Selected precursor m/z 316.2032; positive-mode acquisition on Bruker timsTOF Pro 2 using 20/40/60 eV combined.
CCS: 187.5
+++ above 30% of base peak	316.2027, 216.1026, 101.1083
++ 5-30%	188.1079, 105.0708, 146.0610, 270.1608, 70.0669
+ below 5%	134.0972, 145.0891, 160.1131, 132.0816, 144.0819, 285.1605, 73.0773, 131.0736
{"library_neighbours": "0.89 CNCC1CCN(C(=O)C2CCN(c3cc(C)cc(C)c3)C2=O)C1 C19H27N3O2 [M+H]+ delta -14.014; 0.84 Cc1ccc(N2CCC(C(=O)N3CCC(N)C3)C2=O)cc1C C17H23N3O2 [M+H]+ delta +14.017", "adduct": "[M+H]+", "formula": "C18H25N3O2", "fragments": "216.1026 C13H14NO2+, 188.1079 C12H14NO+, 146.0610 C9H8NO+, 105.0708 C8H9+, 101.1083 C5H13N2+", "groups": "amide, lactam, secondary amine, benzene ring, pyrrolidine", "smiles": "Cc1ccc(N2CCC(C(=O)N(C)C3CCNC3)C2=O)cc1C"}
